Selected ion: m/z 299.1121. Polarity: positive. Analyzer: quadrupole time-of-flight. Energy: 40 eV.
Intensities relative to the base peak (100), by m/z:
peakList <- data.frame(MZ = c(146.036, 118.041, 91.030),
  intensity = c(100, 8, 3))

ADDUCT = [M+H]+
FORMULA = C13H13F3N4O
SMILES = O=C(c1cc2ncccn2n1)N1CCC(C(F)(F)F)CC1
